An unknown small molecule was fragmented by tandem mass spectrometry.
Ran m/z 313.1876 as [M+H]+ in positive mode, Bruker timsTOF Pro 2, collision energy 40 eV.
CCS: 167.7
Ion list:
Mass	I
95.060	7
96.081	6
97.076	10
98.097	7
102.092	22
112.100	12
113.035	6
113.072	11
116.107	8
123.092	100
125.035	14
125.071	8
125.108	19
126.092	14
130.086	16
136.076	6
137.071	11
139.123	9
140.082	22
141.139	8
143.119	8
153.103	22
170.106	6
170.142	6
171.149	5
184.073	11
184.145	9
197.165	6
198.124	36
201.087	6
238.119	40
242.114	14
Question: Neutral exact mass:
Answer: 312.1798
Question: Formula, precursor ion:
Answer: C14H25N4O4+
Question: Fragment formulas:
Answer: 238.119 C11H16N3O3+; 198.124 C9H16N3O2+; 123.092 C7H11N2+
Question: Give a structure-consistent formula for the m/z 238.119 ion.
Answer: C11H16N3O3+
Question: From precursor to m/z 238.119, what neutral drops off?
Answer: C3H9NO
Question: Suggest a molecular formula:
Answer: C14H24N4O4
Question: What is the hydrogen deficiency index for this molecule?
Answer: 5
Question: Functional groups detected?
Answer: amide, methoxy, tertiary amine, piperazine
Question: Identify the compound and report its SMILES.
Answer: CCC1CN(C(=O)Cn2nc(C)oc2=O)CCN1CCOC
Question: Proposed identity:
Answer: 3-{2-[3-ethyl-4-(2-methoxyethyl)piperazin-1-yl]-2-oxoethyl}-5-methyl-2,3-dihydro-1,3,4-oxadiazol-2-one
